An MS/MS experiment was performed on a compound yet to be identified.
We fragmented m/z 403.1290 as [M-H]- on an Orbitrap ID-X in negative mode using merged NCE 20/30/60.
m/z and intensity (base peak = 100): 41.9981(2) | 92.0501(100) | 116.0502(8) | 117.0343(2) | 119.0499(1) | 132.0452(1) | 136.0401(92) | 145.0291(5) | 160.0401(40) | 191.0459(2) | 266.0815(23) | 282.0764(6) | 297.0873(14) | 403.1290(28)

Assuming [M-H]-, subtracting the adduct gives 403.1290 + 1.0073 = 404.1363 Da for the neutral.
Even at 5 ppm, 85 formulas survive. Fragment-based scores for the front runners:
C17H21N6O4P +0.2 ppm, 100%
C18H21ClN6O3 -0.2 ppm, 100%
C15H24N4O7S -0.7 ppm, 100%
C13H18F2N8O5 -1.4 ppm, 100%
C23H20N2O5 -2.3 ppm, 100%
Coverage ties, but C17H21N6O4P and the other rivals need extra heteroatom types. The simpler C23H20N2O5 is right (-2.3 ppm; RDBE 15).
How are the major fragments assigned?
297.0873 C16H13N2O4-, loss of C7H6O
282.0764 C16H12NO4-, loss of C7H7NO
266.0815 C16H12NO3-, loss of C7H7NO2
160.0401 C9H6NO2-, loss of C14H13NO3
145.0291 C9H5O2-, loss of C14H14N2O3
136.0401 C7H6NO2-, loss of C16H13NO3
116.0502 C8H6N-, loss of C15H13NO5
92.0501 C6H6N-, loss of C17H13NO5
The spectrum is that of bentiromide, C23H20N2O5, SMILES O=C(O)c1ccc(NC(=O)C(Cc2ccc(O)cc2)NC(=O)c2ccccc2)cc1.
